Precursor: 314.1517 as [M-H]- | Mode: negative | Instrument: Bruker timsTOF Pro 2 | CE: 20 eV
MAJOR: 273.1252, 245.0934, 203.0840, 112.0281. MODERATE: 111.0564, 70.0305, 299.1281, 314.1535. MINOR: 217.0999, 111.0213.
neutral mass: 315.1583
precursor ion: C17H20N3O3-
fragments: 273.1252 C15H17N2O3-, 203.0840 C11H11N2O2-, 111.0564 C5H7N2O-
neutral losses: C2H3N (acetonitrile) to 273.1252
formula: C17H21N3O3
rdbe: 9
groups: methoxy, urea, benzene ring
smiles: COc1cccc(C2(NC(=O)Nc3c(C)noc3C)CCC2)c1
